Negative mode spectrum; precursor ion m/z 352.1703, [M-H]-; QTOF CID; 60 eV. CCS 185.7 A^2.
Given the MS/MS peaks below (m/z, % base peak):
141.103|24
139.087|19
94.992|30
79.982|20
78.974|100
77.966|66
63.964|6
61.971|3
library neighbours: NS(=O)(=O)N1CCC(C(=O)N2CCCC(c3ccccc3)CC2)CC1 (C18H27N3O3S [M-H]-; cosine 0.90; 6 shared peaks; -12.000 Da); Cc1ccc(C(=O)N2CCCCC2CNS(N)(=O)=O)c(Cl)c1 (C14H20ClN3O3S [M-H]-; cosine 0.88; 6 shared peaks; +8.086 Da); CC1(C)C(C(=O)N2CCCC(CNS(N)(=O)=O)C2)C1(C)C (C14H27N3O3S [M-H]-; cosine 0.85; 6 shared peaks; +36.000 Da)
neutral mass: 353.1773
formula: C17H27N3O3S
fragments: 141.103 C7H13N2O-; 139.087 C7H11N2O-; 94.992 H3N2O2S-; 79.982 H2NO2S-; 78.974 HNO2S-; 77.966 NO2S-; 63.964 O2S-
smiles: c1(CC(C)N(C)C(=O)C2CCN(S(N)(=O)=O)CC2)ccccc1C
